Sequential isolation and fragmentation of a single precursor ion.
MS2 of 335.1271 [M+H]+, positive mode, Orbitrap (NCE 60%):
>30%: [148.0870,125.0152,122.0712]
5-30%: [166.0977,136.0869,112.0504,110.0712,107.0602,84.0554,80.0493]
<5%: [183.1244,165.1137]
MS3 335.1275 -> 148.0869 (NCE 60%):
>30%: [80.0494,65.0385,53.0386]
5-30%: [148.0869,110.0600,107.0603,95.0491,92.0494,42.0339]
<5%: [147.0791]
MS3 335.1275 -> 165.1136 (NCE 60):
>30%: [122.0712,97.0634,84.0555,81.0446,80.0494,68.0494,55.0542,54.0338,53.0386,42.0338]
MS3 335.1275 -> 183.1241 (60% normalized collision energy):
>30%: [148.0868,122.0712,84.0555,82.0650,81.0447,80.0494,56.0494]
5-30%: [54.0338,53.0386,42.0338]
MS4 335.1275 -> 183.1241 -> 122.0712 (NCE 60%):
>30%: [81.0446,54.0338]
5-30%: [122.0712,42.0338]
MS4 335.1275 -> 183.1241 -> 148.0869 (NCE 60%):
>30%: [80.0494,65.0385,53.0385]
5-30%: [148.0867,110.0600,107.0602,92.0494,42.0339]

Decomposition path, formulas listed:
C16H20ClN4O2+ -(C8H10ClNO2)-> C8H10N3+
C16H20ClN4O2+ -(C8H7ClO2)-> C8H13N4+
C16H20ClN4O2+ -(C8H5ClO)-> C8H15N4O+ -(C2H7NO)-> C6H8N3+
C16H20ClN4O2+ -(C8H5ClO)-> C8H15N4O+ -(H5NO)-> C8H10N3+
From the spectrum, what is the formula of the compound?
C16H19ClN4O2
Deduced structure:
Cc1nc(C2CCC(CNC(=O)Cc3ccccc3Cl)O2)n[nH]1
